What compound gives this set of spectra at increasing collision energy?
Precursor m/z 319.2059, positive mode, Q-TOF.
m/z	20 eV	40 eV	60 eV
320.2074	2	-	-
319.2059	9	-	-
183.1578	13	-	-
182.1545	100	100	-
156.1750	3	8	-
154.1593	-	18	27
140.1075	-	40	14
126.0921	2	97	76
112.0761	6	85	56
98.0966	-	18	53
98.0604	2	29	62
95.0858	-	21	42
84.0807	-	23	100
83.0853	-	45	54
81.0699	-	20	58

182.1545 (C11H20NO+) is most intense at low collision energy but is overtaken by 84.0807 (C5H10N+) at high collision energy.
ADDUCT: [M+H]+
FRAGMENTS: 182.1545 C11H20NO+, 154.1593 C10H20N+, 140.1075 C8H14NO+, 126.0921 C7H12NO+, 112.0761 C6H10NO+, 98.0966 C6H12N+, 98.0604 C5H8NO+, 95.0858 C7H11+
FORMULA: C15H30N2O3S
SMILES: CC(C)CCC1CCCCN1C(=O)NC(C)CS(C)(=O)=O
